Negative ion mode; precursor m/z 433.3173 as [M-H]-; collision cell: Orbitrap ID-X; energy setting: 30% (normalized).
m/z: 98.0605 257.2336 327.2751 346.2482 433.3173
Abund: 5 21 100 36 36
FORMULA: C24H42N4O3
GROUPS: amide, phenol, primary amine, secondary amine, benzene ring, long alkyl chain
SMILES: CCCC(=O)NC(Cc1ccc(O)cc1)C(=O)NCCCCCCCNCCCCN
NAME: Philanthotoxin-74
